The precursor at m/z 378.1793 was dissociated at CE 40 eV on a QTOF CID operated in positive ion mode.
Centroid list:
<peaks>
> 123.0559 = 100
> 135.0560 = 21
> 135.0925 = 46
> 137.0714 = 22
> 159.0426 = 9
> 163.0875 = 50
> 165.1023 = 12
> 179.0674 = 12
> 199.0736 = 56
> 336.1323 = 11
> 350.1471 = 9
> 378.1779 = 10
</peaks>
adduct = [M+H]+
precursor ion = C20H23F3N3O+
formula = C20H22F3N3O
groups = amide, benzene ring, pyrrolidine, pyrazole, trifluoromethyl
smiles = Cn1cc(C(=O)N2CCC(c3ccc(C(F)(F)F)cc3)C2)c(C2CCC2)n1
